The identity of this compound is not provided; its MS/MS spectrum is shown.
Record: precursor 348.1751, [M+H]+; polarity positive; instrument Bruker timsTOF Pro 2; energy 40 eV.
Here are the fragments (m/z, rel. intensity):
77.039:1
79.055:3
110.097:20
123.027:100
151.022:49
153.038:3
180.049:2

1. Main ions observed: 151.022 C8H7OS+; 123.027 C7H7S+; 110.097 C7H12N+
2. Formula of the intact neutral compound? C18H25N3O2S
3. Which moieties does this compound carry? amide; tertiary amine; piperidine; pyrrolidine; thiophene
4. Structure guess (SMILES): NC(=O)C1CCCN1C1CCN(C(=O)c2sccc2C2CC2)CC1
